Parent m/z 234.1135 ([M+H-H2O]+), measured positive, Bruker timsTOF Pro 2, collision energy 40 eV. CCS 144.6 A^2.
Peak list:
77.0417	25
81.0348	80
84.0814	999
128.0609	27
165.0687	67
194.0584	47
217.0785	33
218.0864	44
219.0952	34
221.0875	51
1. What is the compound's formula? C13H17NO4
2. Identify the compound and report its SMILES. c1ccc(CCC(=O)N2CCCCC2C(=O)O)o1
